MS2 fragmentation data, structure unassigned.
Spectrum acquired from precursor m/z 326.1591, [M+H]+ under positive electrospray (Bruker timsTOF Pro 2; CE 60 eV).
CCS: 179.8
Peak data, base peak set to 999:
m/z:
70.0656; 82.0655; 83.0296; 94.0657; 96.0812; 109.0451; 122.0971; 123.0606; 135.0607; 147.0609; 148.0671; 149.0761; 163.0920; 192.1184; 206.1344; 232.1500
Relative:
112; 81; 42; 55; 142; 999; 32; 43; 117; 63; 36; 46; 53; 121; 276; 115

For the [M+H]+ case the neutral comes to 326.1591 - 1.0073 = 325.1518 Da.
Of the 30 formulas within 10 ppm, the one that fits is C17H24FNO2S (+2.0 ppm, RDBE 6).
Explained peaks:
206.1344 C13H17FN+, loss of C4H8O2S
192.1184 C12H15FN+, loss of C5H10O2S
135.0607 C9H8F+, loss of C8H17NO2S
109.0451 C7H6F+, loss of C10H19NO2S; fluorobenzyl
96.0812 C6H10N+, loss of C11H15FO2S
Parts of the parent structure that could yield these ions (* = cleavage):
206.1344 *CN1CCC(Cc2ccc(F)cc2)CC1
192.1184 *N1CCC(Cc2ccc(F)cc2)CC1
109.0451 *Cc1ccc(F)cc1
These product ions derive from O=S1(=O)CCCC1CN1CCC(Cc2ccc(F)cc2)CC1, molecular formula C17H24FNO2S.
